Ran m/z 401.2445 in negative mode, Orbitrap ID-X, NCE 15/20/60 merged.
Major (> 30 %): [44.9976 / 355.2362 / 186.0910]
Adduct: [M+HCOO]-
Neutral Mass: 356.2464
Candidate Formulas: C22H32N2O2 (-0.2 ppm), C12H30F2N8O2 (+0.9 ppm), C14H34ClFN6O (-1.0 ppm), C17H32F4N2O (+3.4 ppm); 12 CHNOPSFCl formulas within 5 ppm
Formula: C22H32N2O2
Smiles: CC(C)C1CCC(C(=O)NC(Cc2ccccc2)C(=O)NC2CC2)CC1
